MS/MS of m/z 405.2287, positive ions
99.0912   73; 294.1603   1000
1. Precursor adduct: [M+H]+
2. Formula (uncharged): C24H28N4O2
3. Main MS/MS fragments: 294.1603 C18H20N3O+; 99.0912 C5H11N2+
4. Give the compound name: N-cyclopentyl-4-[(5-phenyl-1,3-benzoxazol-2-yl)methyl]piperazine-1-carboxamide
5. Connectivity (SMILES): O=C(NC1CCCC1)N1CCN(Cc2nc3cc(-c4ccccc4)ccc3o2)CC1
6. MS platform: Orbitrap ID-X
7. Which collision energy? NCE 20%
